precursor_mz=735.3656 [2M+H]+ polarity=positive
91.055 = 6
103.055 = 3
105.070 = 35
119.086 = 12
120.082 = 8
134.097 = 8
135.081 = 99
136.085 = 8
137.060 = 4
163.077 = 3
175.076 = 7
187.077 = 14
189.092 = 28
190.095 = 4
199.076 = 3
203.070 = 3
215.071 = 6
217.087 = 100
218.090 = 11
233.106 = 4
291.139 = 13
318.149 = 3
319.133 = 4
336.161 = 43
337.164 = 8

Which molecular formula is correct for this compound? C22H25NO4
Ion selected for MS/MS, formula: C44H51N2O8+
Assigned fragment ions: 336.161 C21H22NO3+, 217.087 C13H13O3+, 135.081 C9H11O+
Annotation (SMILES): COCc1ccc(CNC(=O)C2CC23CCOc2ccc(OC)cc23)cc1
Instrument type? Bruker timsTOF Pro 2
CE: 60 eV
CCS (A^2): 269.4
